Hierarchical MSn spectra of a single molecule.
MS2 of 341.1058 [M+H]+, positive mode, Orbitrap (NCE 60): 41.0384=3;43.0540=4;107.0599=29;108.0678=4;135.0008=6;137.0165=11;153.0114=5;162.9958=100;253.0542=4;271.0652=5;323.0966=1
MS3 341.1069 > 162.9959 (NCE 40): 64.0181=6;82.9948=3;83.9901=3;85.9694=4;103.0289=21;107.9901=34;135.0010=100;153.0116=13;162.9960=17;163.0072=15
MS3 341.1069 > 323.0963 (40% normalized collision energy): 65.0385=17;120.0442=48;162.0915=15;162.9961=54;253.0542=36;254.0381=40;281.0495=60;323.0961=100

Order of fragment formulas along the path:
C17H17N4O2S+ -(C10H14N2O)-> C7H3N2OS+
C17H17N4O2S+ -(H2O)-> C17H15N4OS+
formula	C17H16N4O2S
name	N-[4-(butanoylamino)phenyl]-2,1,3-benzothiadiazole-5-carboxamide
smiles	CCCC(=O)Nc1ccc(NC(=O)c2ccc3nsnc3c2)cc1
